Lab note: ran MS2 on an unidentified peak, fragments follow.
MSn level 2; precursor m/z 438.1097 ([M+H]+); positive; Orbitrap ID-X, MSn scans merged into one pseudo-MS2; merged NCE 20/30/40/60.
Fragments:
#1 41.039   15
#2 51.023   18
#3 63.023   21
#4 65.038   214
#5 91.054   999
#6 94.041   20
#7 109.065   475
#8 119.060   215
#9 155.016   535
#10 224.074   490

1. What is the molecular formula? C20H18F3N3O3S
2. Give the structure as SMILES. Cc1cccc(S(=O)(=O)N2CCCC2c2nc(-c3cccc(C(F)(F)F)c3)no2)c1
3. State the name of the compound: 5-[1-(3-METHYLBENZENESULFONYL)PYRROLIDIN-2-YL]-3-[3-(TRIFLUOROMETHYL)PHENYL]-1,2,4-OXADIAZOLE
